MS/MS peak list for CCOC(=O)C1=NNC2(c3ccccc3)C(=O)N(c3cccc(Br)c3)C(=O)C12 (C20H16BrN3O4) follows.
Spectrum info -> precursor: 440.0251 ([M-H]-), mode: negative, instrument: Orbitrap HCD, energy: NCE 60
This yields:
78.9180,1000 | 85.0035,450 | 101.0387,386 | 113.0347,492 | 141.0332,188 | 174.0121,79 | 193.9590,162
